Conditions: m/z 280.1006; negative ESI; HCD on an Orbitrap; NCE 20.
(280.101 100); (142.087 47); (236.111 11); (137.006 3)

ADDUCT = [M-H]-
NEUTRAL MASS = 281.1086
FORMULA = C14H19NO3S
PRECURSOR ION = C14H18NO3S-
FRAGMENTS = 236.111 C13H18NOS-, 142.087 C7H12NO2-, 137.006 C7H5OS-
SMILES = s1ccc(CCC(=O)N2CCC(CC(=O)O)CC2)c1
